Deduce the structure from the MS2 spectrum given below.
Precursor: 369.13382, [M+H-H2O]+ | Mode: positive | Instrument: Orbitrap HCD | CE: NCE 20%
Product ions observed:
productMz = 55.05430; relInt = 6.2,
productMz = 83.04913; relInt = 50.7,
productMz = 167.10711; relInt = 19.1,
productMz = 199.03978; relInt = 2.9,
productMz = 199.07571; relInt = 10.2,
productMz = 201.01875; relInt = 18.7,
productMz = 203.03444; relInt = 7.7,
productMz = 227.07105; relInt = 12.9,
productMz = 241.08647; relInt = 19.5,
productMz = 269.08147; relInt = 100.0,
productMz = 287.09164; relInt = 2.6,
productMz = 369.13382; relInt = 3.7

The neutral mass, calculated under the [M+H-H2O]+ assumption, is 369.13382 + 17.0033 = 386.1371 Da.
Neutral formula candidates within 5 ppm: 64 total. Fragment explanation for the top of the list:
C14H22N6O5S -0.3 ppm, 100%
C21H22O7 +1.4 ppm, 100%
C19H24F2O4S +2.0 ppm, 100%
Coverage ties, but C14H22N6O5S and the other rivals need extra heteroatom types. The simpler C21H22O7 is right (+1.4 ppm; RDBE 11).
Taking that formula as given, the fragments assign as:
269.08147 C16H13O4+, loss of C5H8O2
241.08647 C15H13O3+, loss of C6H8O3
227.07105 C14H11O3+, loss of C7H10O3
203.03444 C11H7O4+, loss of C10H14O2
201.01875 C11H5O4+, loss of C10H16O2
167.10711 C10H15O2+, loss of C11H6O4
83.04913 C5H7O+, loss of C16H14O5
Cleavage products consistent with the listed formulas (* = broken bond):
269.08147 *C(COc1c2occc2cc2ccc(=O)oc12)C(*)(C)C
203.03444 *Oc1c2occc2cc2ccc(=O)oc12
201.01875 *Oc1c2occc2cc2ccc(=O)oc12
167.10711 *CC(OC(=O)C(C)=CC)C(*)(C)C
Name: Tomasin; Formula: C21H22O7; SMILES: CC=C(C)C(=O)OC(COc1c2occc2cc2ccc(=O)oc12)C(C)(C)O
Can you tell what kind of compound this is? Phenylpropanoids and polyketides > Coumarins and derivatives > Furanocoumarins
